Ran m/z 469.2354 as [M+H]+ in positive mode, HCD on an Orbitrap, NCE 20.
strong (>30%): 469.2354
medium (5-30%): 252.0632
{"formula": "C27H28N6O2", "smiles": "COc1ccc(-c2nc3ccc(-c4nc5ccc(N6CCN(C)CC6)cc5[nH]4)cc3[nH]2)cc1OC"}
